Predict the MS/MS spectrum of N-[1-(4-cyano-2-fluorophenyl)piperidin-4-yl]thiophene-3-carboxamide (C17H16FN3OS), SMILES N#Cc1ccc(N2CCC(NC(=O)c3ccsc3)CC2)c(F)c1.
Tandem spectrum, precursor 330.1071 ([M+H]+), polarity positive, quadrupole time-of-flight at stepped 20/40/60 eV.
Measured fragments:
above 30% of base peak: 110.9909 [C5H3OS+]	203.0988 [C12H12FN2+]	330.1079 [C17H17FN3OS+]
5-30%: 82.9960
below 5%: 147.0359 [C8H4FN2+]	149.0519 [C8H6FN2+]	194.0639 [C10H12NOS+]
